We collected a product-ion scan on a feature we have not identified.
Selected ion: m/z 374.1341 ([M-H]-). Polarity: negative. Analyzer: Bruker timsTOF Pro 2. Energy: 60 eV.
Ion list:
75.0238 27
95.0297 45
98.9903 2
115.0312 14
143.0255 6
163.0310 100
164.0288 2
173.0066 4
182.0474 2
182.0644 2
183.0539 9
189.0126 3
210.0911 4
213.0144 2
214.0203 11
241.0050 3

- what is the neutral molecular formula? C19H22FN3O2S
- What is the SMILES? O=C(Nc1nc(CC(=O)N2CCCCCCC2)cs1)c1ccccc1F
- Compound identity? N-{4-[2-(azocan-1-yl)-2-oxoethyl]-1,3-thiazol-2-yl}-2-fluorobenzamide
